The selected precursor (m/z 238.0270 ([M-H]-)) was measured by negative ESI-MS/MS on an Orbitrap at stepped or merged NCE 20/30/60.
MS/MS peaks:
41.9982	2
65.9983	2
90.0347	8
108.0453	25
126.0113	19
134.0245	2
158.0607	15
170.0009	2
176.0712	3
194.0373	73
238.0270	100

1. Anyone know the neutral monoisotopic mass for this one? 239.0349
2. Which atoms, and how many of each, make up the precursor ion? C11H9ClNO3-
3. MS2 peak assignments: 194.0373 C10H9ClNO-; 158.0607 C10H8NO-; 126.0113 C6H5ClN-; 108.0453 C6H6NO-; 90.0347 C6H4N-
4. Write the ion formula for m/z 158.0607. C10H8NO-
5. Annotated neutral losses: CO2 (carbon dioxide) to 194.0373
6. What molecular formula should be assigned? C11H10ClNO3
7. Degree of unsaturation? 7
8. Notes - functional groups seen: carboxylic acid, amide, benzene ring, aryl chloride
9. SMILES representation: N(C(=O)C1CC1)c1ccc(C(=O)O)c(Cl)c1
